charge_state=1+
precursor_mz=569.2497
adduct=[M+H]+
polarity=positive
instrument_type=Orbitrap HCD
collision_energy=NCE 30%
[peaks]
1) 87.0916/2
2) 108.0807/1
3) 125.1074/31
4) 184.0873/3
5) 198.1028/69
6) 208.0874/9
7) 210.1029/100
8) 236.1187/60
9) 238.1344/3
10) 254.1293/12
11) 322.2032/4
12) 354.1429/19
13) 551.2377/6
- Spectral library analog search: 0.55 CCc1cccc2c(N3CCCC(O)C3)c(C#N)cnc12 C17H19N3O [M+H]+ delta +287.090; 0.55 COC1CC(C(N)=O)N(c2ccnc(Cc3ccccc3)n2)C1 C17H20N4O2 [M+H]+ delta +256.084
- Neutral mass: 568.2410
- Elemental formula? C29H31F3N6O3
- Major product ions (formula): 551.2377 C29H30F3N6O2+; 354.1429 C17H19F3N3O2+; 254.1293 C15H16N3O+; 236.1187 C15H14N3+; 210.1029 C13H12N3+; 208.0874 C13H10N3+; 198.1028 C12H12N3+; 125.1074 C7H13N2+
- Detected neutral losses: H2O (water) to 551.2377
- Superclass/class: Benzenoids > Benzene and substituted derivatives > Benzoic acids and derivatives
- Annotated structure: O=C(NCC(=O)N1CCC(NC2CCC(O)(c3ccc(-c4ncccn4)cn3)CC2)C1)c1cccc(C(F)(F)F)c1
